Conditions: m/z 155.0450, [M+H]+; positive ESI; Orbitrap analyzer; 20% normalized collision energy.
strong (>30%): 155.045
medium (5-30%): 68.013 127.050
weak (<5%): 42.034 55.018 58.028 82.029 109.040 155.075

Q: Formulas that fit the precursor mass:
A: C4H8F2N2S (+0.6 ppm), C6H6N2O3 (-0.8 ppm)
Q: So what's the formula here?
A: C6H6N2O3
Q: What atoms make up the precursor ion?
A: C6H7N2O3+
Q: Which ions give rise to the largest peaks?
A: 127.050 C5H7N2O2+
Q: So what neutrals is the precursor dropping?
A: CO (carbon monoxide) to 127.050
Q: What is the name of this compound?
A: 5-methoxypyridazine-3-carboxylic acid
Q: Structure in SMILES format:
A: COc1cnnc(C(=O)O)c1
